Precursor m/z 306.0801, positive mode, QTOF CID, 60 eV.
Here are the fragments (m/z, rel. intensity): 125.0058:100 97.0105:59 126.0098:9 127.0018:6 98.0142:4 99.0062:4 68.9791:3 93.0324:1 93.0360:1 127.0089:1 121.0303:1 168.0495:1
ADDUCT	[M+H]+
FORMULA	C15H15NO4S
SMILES	OC(=O)c1ccc(OCCNC(=O)c2cscc2C)cc1
